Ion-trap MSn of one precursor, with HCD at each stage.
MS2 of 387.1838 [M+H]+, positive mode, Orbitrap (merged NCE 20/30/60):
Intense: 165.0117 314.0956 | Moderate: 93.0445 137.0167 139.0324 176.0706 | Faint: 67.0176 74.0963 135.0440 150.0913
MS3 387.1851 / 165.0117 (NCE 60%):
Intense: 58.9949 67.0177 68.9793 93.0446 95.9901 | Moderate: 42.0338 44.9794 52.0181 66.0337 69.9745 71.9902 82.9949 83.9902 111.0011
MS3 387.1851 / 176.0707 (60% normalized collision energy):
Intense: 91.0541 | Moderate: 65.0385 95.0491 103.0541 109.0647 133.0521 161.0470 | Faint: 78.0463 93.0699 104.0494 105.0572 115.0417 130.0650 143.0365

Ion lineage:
C20H27N4O2S+, minus C13H22N2O gives C7H5N2OS+
C20H27N4O2S+, minus C10H17N3S gives C10H10NO2+
Question: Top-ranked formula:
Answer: C20H26N4O2S
Question: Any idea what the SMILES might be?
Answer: C(CNC(=O)c1sc2nccn2c1C)(c1cccc(OC)c1)N(CC)CC
